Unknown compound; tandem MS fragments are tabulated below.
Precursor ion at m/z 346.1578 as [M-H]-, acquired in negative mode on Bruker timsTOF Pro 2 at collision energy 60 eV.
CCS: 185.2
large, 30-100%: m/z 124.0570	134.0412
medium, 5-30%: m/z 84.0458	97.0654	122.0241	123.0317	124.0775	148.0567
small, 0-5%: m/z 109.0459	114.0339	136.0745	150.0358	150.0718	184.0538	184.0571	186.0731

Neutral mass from [M-H]-: 346.1578 + 1.0073 = 347.1651 Da.
Elemental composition C18H22FN3O3 (+1.6 ppm, RDBE 9), picked from 52 formulas within 10 ppm.
Fragment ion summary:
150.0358 C8H5FNO-, loss of C10H16N2O2
148.0567 C9H7FN-, loss of C9H14N2O3
134.0412 C8H5FN-, loss of C10H16N2O3
124.0570 C7H7FN-, loss of C11H14N2O3
123.0317 C6H5NO2-, loss of C12H16FN2O
122.0241 C6H4NO2-, loss of C12H17FN2O
84.0458 C4H6NO-, loss of C14H15FN2O2
Matched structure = N1-[1-(4-fluoro-2-methylphenyl)-2-oxopiperidin-3-yl]-N'1-methylcyclopropane-1,1-dicarboxamide, C18H22FN3O3, c1cc(N2CCCC(NC(=O)C3(C(=O)NC)CC3)C2=O)c(C)cc1F
